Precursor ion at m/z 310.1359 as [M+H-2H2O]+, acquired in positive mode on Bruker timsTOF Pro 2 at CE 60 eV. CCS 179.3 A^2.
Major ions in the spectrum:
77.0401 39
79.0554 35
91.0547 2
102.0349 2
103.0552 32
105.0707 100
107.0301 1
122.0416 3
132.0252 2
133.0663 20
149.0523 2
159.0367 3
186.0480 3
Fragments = 105.0707 C8H9+; 103.0552 C8H7+; 79.0554 C6H7+; 77.0401 C6H5+
Formula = C18H23N3O2S
Groups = alcohol; urea; benzene ring; thiazole
Smiles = Cc1nc(C(C)NC(=O)N(CCO)C2CCc3ccccc32)cs1
Name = 3-(2,3-dihydro-1H-inden-1-yl)-3-(2-hydroxyethyl)-1-[1-(2-methyl-1,3-thiazol-4-yl)ethyl]urea
